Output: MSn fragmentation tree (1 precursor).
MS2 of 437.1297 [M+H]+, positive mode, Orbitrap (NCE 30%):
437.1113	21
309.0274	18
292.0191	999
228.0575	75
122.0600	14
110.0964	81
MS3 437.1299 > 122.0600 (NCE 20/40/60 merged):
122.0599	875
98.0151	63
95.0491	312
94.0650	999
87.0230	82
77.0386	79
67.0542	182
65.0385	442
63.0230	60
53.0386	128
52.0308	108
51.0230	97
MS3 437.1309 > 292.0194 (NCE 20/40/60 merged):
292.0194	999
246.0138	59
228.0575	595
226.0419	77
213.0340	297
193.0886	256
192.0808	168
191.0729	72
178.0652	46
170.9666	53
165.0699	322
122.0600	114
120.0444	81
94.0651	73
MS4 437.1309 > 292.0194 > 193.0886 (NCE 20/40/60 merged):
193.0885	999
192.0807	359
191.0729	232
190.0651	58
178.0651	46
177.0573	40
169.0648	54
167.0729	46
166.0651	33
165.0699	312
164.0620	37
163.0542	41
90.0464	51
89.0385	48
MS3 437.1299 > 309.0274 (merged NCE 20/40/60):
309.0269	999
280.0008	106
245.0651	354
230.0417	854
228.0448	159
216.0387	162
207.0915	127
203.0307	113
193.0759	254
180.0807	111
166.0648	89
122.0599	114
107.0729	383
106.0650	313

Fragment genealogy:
C21H26ClN2O4S+ -(C7H15NO2)-> C14H11ClNO2S+ -(ClO2S)-> C14H11N+
Q: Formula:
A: C21H25ClN2O4S
Q: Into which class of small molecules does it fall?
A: Fatty Acyls / Fatty acids and conjugates
Q: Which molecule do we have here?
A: Tianeptine
Q: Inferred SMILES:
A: CN1c2ccccc2C(NCCCCCCC(=O)O)c2ccc(Cl)cc2S1(=O)=O
